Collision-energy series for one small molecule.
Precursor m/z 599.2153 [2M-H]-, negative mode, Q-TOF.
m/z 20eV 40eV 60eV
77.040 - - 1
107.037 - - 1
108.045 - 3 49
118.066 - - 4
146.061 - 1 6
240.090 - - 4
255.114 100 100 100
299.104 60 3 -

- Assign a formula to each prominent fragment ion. 299.104 C16H15N2O4-; 255.114 C15H15N2O2-; 108.045 C6H6NO-
- Molecular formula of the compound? C16H16N2O4
- Molecular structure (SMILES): Cn1cc(C(=O)NC(C)(C(=O)O)c2ccccc2)ccc1=O
